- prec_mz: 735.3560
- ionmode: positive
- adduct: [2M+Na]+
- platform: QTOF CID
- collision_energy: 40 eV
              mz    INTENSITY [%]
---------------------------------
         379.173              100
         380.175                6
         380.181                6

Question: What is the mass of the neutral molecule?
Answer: 356.1848
Question: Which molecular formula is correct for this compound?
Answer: C19H24N4O3
